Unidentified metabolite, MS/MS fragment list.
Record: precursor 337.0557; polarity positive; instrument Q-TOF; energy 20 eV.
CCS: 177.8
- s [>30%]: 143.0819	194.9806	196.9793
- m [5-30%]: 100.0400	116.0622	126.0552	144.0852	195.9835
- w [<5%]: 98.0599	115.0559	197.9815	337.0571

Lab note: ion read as [M+H]+, so M = 337.0557 - 1.0073 = 336.0484 Da.
Allowing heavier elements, C15H17BrN2O2 fits at +3.2 ppm (RDBE 8).
Annotated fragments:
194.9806 C9H8Br+, loss of C6H10N2O2
143.0819 C6H11N2O2+, loss of C9H7Br
126.0552 C6H8NO2+, loss of C9H10BrN
116.0622 C9H8+, loss of C6H10BrN2O2
100.0400 C4H6NO2+, loss of C11H12BrN
98.0599 C5H8NO+, loss of C10H10BrNO
Observed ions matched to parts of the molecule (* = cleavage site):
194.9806 *C1CCc2c(Br)cccc21
143.0819 *NC(=O)C1CC(=O)N(C)C1
126.0552 *C(=O)C1CC(=O)N(C)C1
116.0622 *c1cccc2c1CCC2*
These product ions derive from CN1CC(C(=O)NC2CCc3c(Br)cccc32)CC1=O, molecular formula C15H17BrN2O2.
